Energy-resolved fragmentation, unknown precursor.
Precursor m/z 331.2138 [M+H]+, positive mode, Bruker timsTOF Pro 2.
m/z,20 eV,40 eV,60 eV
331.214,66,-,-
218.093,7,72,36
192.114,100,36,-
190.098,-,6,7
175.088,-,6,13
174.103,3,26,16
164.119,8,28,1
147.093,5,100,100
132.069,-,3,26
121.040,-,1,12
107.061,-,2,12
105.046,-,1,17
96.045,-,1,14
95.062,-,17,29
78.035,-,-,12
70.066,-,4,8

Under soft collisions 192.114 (C10H14N3O+) leads; under hard collisions 147.093 (C9H11N2+) leads.
Main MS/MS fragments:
218.093 C11H12N3O2+, 192.114 C10H14N3O+, 175.088 C10H11N2O+, 174.103 C10H12N3+, 164.119 C9H14N3+, 147.093 C9H11N2+, 132.069 C8H8N2+, 121.040 C6H5N2O+
Neutral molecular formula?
C18H26N4O2
Which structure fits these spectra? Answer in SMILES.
N1(c2cccnc2)CCCC(NC(=O)NC2CCCC(C)C2)C1=O
